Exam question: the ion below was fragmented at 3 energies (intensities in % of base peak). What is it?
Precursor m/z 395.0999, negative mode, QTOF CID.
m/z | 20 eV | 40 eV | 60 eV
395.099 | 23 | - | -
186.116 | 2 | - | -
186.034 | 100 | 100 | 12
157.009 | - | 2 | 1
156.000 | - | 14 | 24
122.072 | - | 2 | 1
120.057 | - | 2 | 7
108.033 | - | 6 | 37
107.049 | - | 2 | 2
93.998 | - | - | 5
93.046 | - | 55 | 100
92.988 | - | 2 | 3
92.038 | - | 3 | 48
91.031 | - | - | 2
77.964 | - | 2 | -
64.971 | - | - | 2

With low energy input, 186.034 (C6H8N3O2S-) is the prominent product ion; with high energy input, 93.046 (C5H5N2-) is.
Adduct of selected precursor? [M-H]-. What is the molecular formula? C17H18F2N4O3S. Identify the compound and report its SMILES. CNS(=O)(=O)c1ccc(NC(=O)NCC2(c3ccc(F)cc3F)CC2)nc1.
